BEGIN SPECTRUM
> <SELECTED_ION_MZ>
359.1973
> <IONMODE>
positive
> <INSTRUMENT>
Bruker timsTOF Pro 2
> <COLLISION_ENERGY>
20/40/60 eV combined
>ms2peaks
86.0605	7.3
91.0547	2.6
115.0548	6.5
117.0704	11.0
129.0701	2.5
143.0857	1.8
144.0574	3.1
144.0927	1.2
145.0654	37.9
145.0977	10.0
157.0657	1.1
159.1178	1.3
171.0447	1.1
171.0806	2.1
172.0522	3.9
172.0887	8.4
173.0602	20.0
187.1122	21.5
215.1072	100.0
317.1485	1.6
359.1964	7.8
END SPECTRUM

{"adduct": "[M+H]+", "formula": "C20H26N2O4", "smiles": "CC(C)c1cc2c(CC(=O)N3CCOC(C(=O)NC)C3)coc2cc1C"}
